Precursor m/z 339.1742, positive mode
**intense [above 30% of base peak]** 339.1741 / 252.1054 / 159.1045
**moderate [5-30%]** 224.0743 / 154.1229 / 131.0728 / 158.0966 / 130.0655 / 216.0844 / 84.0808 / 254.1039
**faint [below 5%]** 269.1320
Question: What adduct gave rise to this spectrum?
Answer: [M+H]+
Question: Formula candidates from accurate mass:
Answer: C17H24ClFN4 (-1.3 ppm), C17H26N2O3S (+1.5 ppm), C14H24F2N2O5 (+4.7 ppm), C18H27O4P (+6.6 ppm), C9H23ClN10O2 (-7.3 ppm); 43 CHNOPSFCl formulas within 10 ppm
Question: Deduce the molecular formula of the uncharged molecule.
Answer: C17H26N2O3S
Question: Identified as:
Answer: N-{1-[4-(ethanesulfonyl)phenyl]piperidin-3-yl}-2-methylpropanamide
Question: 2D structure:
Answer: CCS(=O)(=O)c1ccc(N2CCCC(NC(=O)C(C)C)C2)cc1
Question: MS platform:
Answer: Bruker timsTOF Pro 2
Question: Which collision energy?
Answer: stepped 20/40/60 eV
Question: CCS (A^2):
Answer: 187.4
